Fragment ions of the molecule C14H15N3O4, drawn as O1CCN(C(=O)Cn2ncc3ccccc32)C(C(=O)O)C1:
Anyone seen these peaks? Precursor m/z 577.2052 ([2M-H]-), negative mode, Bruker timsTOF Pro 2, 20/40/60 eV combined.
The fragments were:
| m/z | rel. int. | ion |
|---|---|---|
| 288.100 | 100 | C14H14N3O4- |
| 244.110 | 7 | C13H14N3O2- |
| 175.051 | 83 |  |
| 131.061 | 32 | C8H7N2- |
| 130.053 | 5 | C5H8NO3- |
| 102.036 | 2 | C7H4N- |
CCS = 232.4
